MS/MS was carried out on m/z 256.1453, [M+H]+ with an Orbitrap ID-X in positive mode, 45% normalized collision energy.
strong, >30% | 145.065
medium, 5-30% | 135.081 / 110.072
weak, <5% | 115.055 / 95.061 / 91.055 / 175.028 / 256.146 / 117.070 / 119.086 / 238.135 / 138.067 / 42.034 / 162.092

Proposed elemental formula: C15H17N3O. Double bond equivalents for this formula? 9. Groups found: amide; benzene ring; pyrazole. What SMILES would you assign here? c1(NC(=O)c2ccc3c(c2)CCC3)c(C)n[nH]c1C. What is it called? N-(3,5-dimethyl-1H-pyrazol-4-yl)-2,3-dihydro-1H-indene-5-carboxamide.
